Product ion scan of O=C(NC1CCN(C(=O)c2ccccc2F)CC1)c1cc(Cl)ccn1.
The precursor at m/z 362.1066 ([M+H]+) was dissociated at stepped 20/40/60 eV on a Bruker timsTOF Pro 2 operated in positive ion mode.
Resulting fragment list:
strong [above 30% of base peak]: m/z 123.025 [C7H4FO+] / 362.107 [C18H18ClFN3O2+]
medium [5-30%]: m/z 95.030 [C6H4F+] / 206.099 [C12H13FNO+]
weak [below 5%]: m/z 75.025
